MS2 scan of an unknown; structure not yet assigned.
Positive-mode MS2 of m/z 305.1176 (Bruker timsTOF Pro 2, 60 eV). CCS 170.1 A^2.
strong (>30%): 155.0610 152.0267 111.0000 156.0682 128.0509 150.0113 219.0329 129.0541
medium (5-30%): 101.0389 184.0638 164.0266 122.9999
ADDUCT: [M+H]+
FORMULA: C15H17ClN4O
SMILES: Cc1c(C(=O)N2CCNCC2)cnn1-c1ccccc1Cl
NAME: 1-[1-(2-chlorophenyl)-5-methyl-1H-pyrazole-4-carbonyl]piperazine
